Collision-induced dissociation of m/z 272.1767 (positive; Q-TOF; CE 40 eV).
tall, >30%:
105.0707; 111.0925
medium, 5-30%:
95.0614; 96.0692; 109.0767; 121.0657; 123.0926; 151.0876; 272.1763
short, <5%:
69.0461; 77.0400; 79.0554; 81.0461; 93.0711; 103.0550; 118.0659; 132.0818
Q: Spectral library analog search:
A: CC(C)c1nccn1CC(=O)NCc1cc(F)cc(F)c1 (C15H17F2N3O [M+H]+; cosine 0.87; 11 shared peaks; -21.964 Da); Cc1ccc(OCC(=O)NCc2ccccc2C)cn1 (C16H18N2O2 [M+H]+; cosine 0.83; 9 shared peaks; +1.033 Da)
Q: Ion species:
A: [M+H]+
Q: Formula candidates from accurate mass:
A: C13H22FN3O2 (-0.7 ppm), C14H26NO2P (-2.6 ppm), C16H21N3O (+3.5 ppm), C13H25N3OS (-8.9 ppm), C9H18FN9 (+9.2 ppm); 9 CHNOPSFCl formulas within 10 ppm
Q: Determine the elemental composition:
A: C16H21N3O
Q: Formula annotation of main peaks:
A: 111.0925 C6H11N2+; 109.0767 C6H9N2+; 105.0707 C8H9+; 96.0692 C5H8N2+; 95.0614 C5H7N2+
Q: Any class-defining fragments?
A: 77.0400 = phenyl
Q: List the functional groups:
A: amide; benzene ring; imidazole
Q: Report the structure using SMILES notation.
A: Cc1cccc(CNC(=O)Cn2ccnc2C(C)C)c1
